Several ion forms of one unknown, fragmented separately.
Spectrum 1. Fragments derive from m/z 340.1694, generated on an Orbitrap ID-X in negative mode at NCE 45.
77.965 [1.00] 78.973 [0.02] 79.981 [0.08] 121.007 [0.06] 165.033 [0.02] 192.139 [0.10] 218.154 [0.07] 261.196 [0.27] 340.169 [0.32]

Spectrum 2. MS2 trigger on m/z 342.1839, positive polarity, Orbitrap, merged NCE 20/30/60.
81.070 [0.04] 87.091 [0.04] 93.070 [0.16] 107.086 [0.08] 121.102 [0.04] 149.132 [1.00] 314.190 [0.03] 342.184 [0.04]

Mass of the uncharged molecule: 341.1767 from 340.1694 as [M-H]-, 341.1766 from 342.1839 as [M+H]+.
{"formula": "C16H27N3O3S", "fragments": "from the [M-H]- precursor, 261.196 C16H25N2O-; 218.154 C14H20NO-; 192.139 C12H18NO-; 79.981 H2NO2S-; 77.965 NO2S-", "smiles": "CC12CC3CC(C1)CC(C(=O)N1CCN(S(N)(=O)=O)CC1)(C3)C2"}
